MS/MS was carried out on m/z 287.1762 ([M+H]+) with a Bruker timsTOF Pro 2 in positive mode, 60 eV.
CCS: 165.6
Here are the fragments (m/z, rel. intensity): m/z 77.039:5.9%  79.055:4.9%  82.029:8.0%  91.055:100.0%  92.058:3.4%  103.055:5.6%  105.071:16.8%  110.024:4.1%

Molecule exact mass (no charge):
286.1681
What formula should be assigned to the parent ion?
C17H23N2O2+
What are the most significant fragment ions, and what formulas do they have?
110.024 C5H4NO2+; 105.071 C8H9+; 103.055 C8H7+; 91.055 C7H7+; 82.029 C4H4NO+; 79.055 C6H7+; 77.039 C6H5+
Determine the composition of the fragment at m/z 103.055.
C8H7+
What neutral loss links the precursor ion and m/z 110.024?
C12H19N
Which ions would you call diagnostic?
91.055 = benzyl/tropylium, 77.039 = phenyl
What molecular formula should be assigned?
C17H22N2O2
How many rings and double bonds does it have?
8
Q: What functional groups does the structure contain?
amide; benzene ring
Putative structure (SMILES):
CC(C)C(CNC(=O)Cc1ccon1)Cc1ccccc1
